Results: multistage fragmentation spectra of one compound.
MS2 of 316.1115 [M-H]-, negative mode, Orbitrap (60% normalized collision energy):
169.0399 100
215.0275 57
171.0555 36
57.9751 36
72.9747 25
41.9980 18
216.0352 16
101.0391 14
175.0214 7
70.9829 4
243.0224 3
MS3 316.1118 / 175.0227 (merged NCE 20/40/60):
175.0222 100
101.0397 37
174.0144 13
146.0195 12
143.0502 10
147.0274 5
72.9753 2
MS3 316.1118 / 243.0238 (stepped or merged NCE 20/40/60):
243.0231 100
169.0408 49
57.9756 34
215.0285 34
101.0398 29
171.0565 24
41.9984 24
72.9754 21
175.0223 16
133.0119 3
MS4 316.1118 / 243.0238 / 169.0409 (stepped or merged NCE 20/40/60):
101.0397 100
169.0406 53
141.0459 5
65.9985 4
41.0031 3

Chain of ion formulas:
C16H18N3O2S-, minus C4H11N gives C12H7N2O2S-, minus C2H2OS gives C10H5N2O-
Question: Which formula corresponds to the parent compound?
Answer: C16H19N3O2S
Question: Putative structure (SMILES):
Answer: N(CC)(CC)C(=O)CSc1nc(=O)cc(-c2ccccc2)[nH]1
